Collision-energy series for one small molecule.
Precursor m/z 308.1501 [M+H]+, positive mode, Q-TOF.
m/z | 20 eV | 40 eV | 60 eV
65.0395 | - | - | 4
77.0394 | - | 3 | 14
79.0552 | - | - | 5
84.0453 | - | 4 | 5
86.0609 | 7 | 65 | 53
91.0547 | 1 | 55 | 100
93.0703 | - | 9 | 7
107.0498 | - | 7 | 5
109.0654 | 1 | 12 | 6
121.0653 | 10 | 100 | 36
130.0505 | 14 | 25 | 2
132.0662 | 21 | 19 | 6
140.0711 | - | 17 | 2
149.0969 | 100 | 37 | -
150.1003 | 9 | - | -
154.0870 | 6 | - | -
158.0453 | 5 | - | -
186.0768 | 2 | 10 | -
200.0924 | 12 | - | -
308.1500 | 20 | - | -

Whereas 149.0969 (C10H13O+) is the most intense fragment under gentle conditions, 91.0547 (C7H7+) prevails under harsh ones.
{"formula": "C16H21NO5", "smiles": "CCC(Oc1cccc(C)c1)C(=O)N1CCOC(C(=O)O)C1"}
